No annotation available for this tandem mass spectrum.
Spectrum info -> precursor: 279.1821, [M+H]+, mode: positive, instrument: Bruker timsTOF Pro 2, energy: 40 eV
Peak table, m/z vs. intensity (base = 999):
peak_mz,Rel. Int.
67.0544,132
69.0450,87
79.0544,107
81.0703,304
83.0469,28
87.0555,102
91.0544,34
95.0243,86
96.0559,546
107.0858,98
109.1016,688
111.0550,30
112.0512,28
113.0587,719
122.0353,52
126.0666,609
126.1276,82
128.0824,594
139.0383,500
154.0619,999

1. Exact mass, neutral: 278.1743
2. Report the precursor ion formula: C14H23N4O2+
3. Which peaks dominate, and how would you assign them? 154.0619 C6H8N3O2+, 139.0383 C5H5N3O2+, 128.0824 C5H10N3O+, 126.0666 C5H8N3O+, 109.1016 C8H13+, 96.0559 C4H6N3+, 81.0703 C6H9+, 67.0544 C5H7+
4. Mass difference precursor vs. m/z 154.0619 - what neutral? C8H15N
5. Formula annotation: C14H22N4O2
6. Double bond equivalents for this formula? 6
7. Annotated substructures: methoxy, urea, pyrazole
8. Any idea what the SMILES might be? COc1nn(C)cc1NC(=O)NCC1CCC=CCC1
